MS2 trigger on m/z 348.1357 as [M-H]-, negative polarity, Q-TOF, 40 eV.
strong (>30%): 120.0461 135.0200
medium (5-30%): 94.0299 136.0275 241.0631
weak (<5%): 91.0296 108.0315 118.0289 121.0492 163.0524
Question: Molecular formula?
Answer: C20H19N3O3
Question: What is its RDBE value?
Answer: 13
Question: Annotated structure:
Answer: CC(NC(=O)c1ccc(O)nc1)c1ccc(OCc2cccnc2)cc1
Question: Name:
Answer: 6-hydroxy-N-(1-{4-[(pyridin-3-yl)methoxy]phenyl}ethyl)pyridine-3-carboxamide
